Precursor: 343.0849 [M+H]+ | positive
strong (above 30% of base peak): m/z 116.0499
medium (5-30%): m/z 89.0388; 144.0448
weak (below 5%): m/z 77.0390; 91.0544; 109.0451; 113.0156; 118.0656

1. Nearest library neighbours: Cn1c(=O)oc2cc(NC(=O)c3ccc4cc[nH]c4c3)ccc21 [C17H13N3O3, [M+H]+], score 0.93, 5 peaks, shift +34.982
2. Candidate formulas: C18H15ClN2O3 (+1.5 ppm), C12H16ClN6O2P (+4.5 ppm), C12H20Cl2N2O5 (+7.9 ppm), C11H20ClN2O6P (+8.4 ppm); 103 CHNOPSFCl formulas within 10 ppm
3. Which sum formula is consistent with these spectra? C18H15ClN2O3
4. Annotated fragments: 144.0448 C9H6NO+; 118.0656 C8H8N+; 116.0499 C8H6N+; 89.0388 C7H5+
5. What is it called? 3-(3-chlorophenyl)-3-[(1H-indol-4-yl)formamido]propanoic acid
6. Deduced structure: O=C(O)CC(NC(=O)c1cccc2[nH]ccc12)c1cccc(Cl)c1
7. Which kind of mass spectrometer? Bruker timsTOF Pro 2
8. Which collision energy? 60 eV
9. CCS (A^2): 179.1
